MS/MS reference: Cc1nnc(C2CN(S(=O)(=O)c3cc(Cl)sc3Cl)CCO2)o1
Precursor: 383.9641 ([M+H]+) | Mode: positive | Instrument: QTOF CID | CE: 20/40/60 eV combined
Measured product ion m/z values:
peaks <- data.frame(moz = c(84.0443, 85.0408, 106.9453, 138.0664, 150.9175, 214.8787, 232.0388, 383.9648),
  int = c(37, 39, 17, 16, 19, 19, 17, 100),
  annotation = c("C4H6NO+", "C3H5N2O+", NA, "C6H8N3O+", "C4HCl2S+", "C4HCl2O2S2+", "C7H10N3O4S+", "C11H12Cl2N3O4S2+"))
